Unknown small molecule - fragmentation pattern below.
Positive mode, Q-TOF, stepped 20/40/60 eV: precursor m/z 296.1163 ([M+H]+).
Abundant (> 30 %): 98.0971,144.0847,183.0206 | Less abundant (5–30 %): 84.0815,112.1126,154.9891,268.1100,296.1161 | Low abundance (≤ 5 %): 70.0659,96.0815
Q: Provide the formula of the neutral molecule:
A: C10H16F3N5S
Q: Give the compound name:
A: 1-(2-{[1-(2,2,2-trifluoroethyl)-1H-1,2,3,4-tetrazol-5-yl]sulfanyl}ethyl)piperidine
Q: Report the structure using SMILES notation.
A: n1(CC(F)(F)F)nnnc1SCCN1CCCCC1
